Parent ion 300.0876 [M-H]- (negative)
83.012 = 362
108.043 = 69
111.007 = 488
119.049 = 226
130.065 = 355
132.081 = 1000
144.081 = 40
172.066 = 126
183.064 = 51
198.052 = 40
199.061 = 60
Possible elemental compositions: C16H15NO5 (-0.5 ppm), C17H19NS2 (-3.4 ppm), C9H12F5N5O (-4.4 ppm), C14H20FNOS2 (-7.2 ppm), C12H16F5NS (+8.4 ppm); 40 CHNOPSFCl formulas within 10 ppm
Based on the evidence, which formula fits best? C16H15NO5
What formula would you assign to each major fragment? 132.081 C9H10N-, 111.007 C5H3O3-, 83.012 C4H3O2-
Neutral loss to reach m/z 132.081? C7H4O5
Predicted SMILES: O=C(O)c1coc(C(=O)N2CCOCC2c2ccccc2)c1
Instrument: Bruker timsTOF Pro 2
CE: 40 eV
CCS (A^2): 195.0
